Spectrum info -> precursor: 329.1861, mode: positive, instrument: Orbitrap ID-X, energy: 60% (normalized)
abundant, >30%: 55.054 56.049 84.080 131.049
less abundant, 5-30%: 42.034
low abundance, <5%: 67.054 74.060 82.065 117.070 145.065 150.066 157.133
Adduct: [M+H]+
Neutral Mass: 328.1787
Precursor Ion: C19H25N2O3+
Fragments: 131.049 C9H7O+, 84.080 C5H10N+, 56.049 C3H6N+
Diagnostic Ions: 84.080 = tetrahydropyridinium (piperidine type)
Formula: C19H24N2O3
Rdbe: 9
Groups: amide, benzene ring, piperidine, furan
Smiles: CC(=O)N(C)C1CCN(C(=O)CCc2cc3ccccc3o2)CC1
